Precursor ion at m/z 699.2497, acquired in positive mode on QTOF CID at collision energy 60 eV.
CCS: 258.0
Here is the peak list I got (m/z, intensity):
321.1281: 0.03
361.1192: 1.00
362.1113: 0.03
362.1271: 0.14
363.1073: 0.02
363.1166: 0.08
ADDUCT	[2M+Na]+
FORMULA	C16H22N2O4S
